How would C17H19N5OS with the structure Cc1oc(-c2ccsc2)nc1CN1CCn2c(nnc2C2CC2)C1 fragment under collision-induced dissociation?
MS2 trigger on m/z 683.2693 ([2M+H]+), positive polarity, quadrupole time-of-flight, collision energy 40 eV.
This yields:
**intense (over 30%)** 342.139
**moderate (5 to 30%)** 165.114
**faint (up to 5%)** 163.097 / 164.106 / 178.032
Ion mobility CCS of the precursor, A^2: 251.3
